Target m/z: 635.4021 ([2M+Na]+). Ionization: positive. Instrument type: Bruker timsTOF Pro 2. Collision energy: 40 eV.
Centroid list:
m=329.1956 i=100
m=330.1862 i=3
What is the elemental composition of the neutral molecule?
C16H26N4O2
